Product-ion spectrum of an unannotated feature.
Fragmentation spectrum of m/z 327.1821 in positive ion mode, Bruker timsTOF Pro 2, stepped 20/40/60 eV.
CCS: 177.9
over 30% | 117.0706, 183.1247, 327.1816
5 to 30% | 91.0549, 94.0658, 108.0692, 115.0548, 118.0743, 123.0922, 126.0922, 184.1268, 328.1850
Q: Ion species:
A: [M+H]+
Q: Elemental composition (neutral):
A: C18H22N4O2
Q: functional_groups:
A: amide; methoxy; benzene ring; pyrrolidine
Q: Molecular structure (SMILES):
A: COC1CN(C(=O)C2Cc3ccccc3C2)CC1c1cn(C)nn1
Q: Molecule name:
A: 4-[(3S,4S)-1-(2,3-dihydro-1H-indene-2-carbonyl)-4-methoxypyrrolidin-3-yl]-1-methyl-1H-1,2,3-triazole
